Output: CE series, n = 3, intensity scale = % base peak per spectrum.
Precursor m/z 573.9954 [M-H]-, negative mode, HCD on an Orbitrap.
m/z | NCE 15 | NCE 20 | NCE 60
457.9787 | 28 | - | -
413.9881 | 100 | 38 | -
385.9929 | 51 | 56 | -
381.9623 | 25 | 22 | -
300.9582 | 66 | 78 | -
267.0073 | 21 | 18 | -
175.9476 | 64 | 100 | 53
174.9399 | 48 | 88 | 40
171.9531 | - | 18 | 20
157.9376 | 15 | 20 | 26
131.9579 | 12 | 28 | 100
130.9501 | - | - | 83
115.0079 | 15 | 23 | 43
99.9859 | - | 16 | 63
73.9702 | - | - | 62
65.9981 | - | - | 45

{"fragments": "457.9787 C15H12N3O8S3-, 175.9476 C4H2NO3S2-, 171.9531 C5H2NO2S2-, 157.9376 C4NO2S2-, 131.9579 C3H2NOS2-, 130.9501 C3HNOS2-, 115.0079 C2H3N4S-, 99.9859 C3H2NOS-", "formula": "C17H17N7O8S4", "name": "cefotetan", "smiles": "COC1(NC(=O)C2SC(=C(C(N)=O)C(=O)O)S2)C(=O)N2C(C(=O)O)=C(CSc3nnnn3C)CSC21"}
